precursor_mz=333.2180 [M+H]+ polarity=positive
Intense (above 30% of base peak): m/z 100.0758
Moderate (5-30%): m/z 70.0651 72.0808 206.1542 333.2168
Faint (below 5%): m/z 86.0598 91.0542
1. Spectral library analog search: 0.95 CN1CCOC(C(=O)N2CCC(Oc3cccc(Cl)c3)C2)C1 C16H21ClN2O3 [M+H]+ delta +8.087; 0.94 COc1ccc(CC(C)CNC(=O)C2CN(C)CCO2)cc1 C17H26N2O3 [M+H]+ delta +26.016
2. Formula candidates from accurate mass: C19H28N2O3 (+2.2 ppm), C18H33ClO3 (-3.3 ppm), C13H29N6O2P (+5.3 ppm); 19 CHNOPSFCl formulas within 10 ppm
3. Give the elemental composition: C19H28N2O3
4. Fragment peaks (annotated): 206.1542 C13H20NO+, 100.0758 C5H10NO+, 70.0651 C4H8N+
5. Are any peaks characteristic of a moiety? 100.0758 = methylene-morpholinium, 91.0542 = benzyl/tropylium, 70.0651 = pyrrolinium (proline/pyrrolidine immonium)
6. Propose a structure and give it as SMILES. CN1CCOC(C(=O)N2CCC(OCCCc3ccccc3)C2)C1
7. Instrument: Bruker timsTOF Pro 2
8. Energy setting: 40 eV
9. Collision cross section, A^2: 179.1
